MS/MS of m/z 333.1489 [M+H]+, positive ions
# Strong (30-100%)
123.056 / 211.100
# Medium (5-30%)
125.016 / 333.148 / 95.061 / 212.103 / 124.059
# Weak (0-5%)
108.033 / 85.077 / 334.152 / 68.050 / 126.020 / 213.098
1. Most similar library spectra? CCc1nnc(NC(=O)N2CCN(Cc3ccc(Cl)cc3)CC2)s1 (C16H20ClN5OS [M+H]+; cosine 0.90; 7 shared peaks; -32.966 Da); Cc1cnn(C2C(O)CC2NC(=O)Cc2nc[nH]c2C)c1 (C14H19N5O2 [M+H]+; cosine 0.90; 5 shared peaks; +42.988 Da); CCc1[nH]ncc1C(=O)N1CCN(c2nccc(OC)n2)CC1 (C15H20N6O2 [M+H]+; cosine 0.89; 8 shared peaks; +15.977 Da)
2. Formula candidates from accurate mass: C14H22ClFN4O2 (+0.3 ppm), C17H21ClN4O (+3.7 ppm), C9H22F2N6O3S (-7.8 ppm); 58 CHNOPSFCl formulas within 10 ppm
3. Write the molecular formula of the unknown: C17H21ClN4O
4. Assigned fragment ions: 211.100 C11H16ClN2+; 125.016 C7H6Cl+; 123.056 C6H7N2O+; 95.061 C5H7N2+
5. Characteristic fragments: 125.016 = chlorobenzyl
6. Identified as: 1-[(3-chlorophenyl)methyl]-4-(5-ethyl-1H-pyrazole-4-carbonyl)piperazine
7. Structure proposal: CCc1[nH]ncc1C(=O)N1CCN(Cc2cccc(Cl)c2)CC1
8. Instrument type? Bruker timsTOF Pro 2
9. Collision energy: stepped 20/40/60 eV
10. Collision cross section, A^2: 186.5
